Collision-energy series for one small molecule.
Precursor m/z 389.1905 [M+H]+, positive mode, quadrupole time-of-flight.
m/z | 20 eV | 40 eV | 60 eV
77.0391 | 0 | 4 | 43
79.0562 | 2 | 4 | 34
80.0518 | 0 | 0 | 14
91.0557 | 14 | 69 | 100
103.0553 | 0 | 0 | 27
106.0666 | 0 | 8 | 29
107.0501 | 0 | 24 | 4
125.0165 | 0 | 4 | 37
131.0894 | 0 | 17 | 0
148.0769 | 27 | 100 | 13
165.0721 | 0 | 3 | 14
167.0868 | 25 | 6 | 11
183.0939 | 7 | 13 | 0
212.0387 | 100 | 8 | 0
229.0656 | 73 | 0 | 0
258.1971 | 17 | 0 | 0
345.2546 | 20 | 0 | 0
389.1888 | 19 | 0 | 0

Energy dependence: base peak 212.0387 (C9H10NO3S+) at low CE -> 91.0557 (C7H7+) at high CE.
FRAGMENTS	212.0387 C9H10NO3S+, 148.0769 C9H10NO+, 106.0666 C7H8N+, 103.0553 C8H7+, 91.0557 C7H7+, 77.0391 C6H5+
FORMULA	C21H28N2O3S
SMILES	CCCC(CCc1ccccc1)NS(=O)(=O)c1ccc(C)c(NC(C)=O)c1
